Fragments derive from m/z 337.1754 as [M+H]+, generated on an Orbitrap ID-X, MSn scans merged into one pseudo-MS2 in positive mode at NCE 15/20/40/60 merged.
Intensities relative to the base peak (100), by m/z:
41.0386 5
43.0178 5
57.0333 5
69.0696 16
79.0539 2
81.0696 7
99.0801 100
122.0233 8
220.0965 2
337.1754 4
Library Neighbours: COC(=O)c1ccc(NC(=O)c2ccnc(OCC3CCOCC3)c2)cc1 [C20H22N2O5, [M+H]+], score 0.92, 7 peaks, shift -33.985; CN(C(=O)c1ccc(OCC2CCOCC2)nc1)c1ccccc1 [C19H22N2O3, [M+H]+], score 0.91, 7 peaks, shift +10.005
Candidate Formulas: C17H24N2O5 (-1.2 ppm), C13H20F4N6 (-1.3 ppm), C12H25ClN6O3 (+1.4 ppm), C16H27F2O3P (+4.6 ppm); 19 CHNOPSFCl formulas within 5 ppm
Formula: C17H24N2O5
Precursor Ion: C17H25N2O5+
Groups: ester; amide; methoxy; pyridine
Smiles: COC(=O)CCCNC(=O)c1ccc(OCC2CCOCC2)nc1
